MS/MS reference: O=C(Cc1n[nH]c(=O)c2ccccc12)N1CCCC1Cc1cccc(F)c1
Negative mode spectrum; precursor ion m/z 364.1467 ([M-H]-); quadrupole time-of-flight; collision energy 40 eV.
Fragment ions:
mz,intensity,formula
159.0564,100,C9H7N2O-
185.0354,46,C10H5N2O2-
101.0402,12,C8H5-
157.0402,4,C9H5N2O-
Ion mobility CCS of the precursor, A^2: 185.7
